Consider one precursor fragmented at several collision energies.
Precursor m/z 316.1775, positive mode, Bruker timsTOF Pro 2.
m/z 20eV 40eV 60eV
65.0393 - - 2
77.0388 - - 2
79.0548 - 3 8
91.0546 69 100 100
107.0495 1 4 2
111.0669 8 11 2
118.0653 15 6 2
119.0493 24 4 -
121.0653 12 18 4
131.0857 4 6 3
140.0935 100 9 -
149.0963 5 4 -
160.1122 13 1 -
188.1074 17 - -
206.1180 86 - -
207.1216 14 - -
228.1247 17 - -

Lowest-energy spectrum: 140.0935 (C5H10N5+) on top. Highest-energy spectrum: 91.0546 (C7H7+) on top.
{"adduct": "[M+H]+", "formula": "C16H21N5O2", "smiles": "CC(C)(C(=O)O)C(NCc1nnnn1C1CC1)c1ccccc1"}
